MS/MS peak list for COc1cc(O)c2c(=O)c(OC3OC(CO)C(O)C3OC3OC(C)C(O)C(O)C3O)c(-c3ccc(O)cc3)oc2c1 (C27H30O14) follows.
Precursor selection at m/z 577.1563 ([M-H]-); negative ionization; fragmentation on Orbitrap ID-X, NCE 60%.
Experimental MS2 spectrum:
227.0345 3
255.0289 28 C14H7O5-
283.0236 100 C15H7O6-
284.0312 4 C15H8O6-
298.0469 11 C16H10O6-
